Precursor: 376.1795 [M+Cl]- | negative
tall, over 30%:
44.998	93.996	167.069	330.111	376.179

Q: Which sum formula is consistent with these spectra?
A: C20H27N3O2
Q: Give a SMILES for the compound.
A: CC1(CNC(=O)N2CC(=O)NC3CCCCC32)Cc2ccccc2C1
Q: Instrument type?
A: Orbitrap ID-X
Q: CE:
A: stepped or merged NCE 15/20/60
